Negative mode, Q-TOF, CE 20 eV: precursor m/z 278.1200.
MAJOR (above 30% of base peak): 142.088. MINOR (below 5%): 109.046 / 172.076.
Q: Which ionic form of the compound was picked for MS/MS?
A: [M-H]-
Q: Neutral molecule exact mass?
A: 279.1271
Q: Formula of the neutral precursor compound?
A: C15H18FNO3
Q: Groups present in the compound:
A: carboxylic acid, amide, benzene ring, aryl fluoride
Q: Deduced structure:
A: CC(CN(C(=O)Cc1ccccc1F)C1CC1)C(=O)O
